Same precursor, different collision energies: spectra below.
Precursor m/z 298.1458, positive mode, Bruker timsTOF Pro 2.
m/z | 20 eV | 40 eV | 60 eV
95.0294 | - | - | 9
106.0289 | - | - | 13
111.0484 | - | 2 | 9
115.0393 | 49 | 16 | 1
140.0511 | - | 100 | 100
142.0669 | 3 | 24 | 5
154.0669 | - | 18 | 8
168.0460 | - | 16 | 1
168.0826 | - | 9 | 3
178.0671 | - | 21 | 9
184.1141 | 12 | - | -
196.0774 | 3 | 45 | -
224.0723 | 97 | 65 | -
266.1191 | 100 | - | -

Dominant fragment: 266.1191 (C14H17FNO3+) at low energy, 140.0511 (C7H7FNO+) at high energy.
ADDUCT: [M+H]+
FRAGMENTS: 266.1191 C14H17FNO3+; 224.0723 C11H11FNO3+; 196.0774 C10H11FNO2+; 184.1141 C10H15FNO+; 178.0671 C10H9FNO+; 168.0460 C8H7FNO2+; 154.0669 C8H9FNO+; 142.0669 C7H9FNO+
FORMULA: C15H20FNO4
SMILES: COC(=O)CCC(=O)N(c1ccc(OC)c(F)c1)C(C)C
